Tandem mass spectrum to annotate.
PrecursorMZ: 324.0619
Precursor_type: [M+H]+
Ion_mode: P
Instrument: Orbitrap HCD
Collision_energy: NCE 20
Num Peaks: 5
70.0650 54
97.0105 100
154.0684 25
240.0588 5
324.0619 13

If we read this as [M+H]+, the neutral should be 324.0619 - 1.0073 = 323.0546 Da.
Exam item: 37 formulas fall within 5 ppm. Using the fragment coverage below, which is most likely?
C16H15ClFNOS -0.2 ppm, 100%
C9H14F5N3S2 -1.0 ppm, 100%
C17H13N3S2 -1.4 ppm, 100%
C11H12F3N3O3S -1.6 ppm, 100%
Tie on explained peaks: C16H15ClFNOS vs C17H13N3S2. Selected C16H15ClFNOS at -0.2 ppm, RDBE 9.
Assign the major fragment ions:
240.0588 C12H12ClFNO+, loss of C4H4S
154.0684 C8H12NS+, loss of C8H4ClFO
97.0105 C5H5S+, loss of C11H11ClFNO
70.0650 C4H8N+, loss of C12H8ClFOS
Substructure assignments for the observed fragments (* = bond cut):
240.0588 *CN(C(=O)Cc1c(F)cccc1Cl)C1CC1
154.0684 *N(Cc1ccsc1)C1CC1
97.0105 *Cc1ccsc1
70.0650 *CN(*)C1CC1
Solution: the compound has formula C16H15ClFNOS and SMILES O=C(Cc1c(F)cccc1Cl)N(Cc1ccsc1)C1CC1.
